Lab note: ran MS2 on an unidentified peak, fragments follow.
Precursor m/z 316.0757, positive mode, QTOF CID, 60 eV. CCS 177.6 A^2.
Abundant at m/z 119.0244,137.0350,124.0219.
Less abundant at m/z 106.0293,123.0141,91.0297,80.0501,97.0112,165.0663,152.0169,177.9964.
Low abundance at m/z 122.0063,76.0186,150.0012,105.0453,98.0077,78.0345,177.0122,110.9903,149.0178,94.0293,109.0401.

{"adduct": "[M+H]+", "formula": "C15H13N3O3S", "smiles": "CCn1cc(NC(=O)c2csc(-c3ccco3)n2)ccc1=O", "name": "N-(1-ethyl-6-oxo-1,6-dihydropyridin-3-yl)-2-(furan-2-yl)-1,3-thiazole-4-carboxamide"}
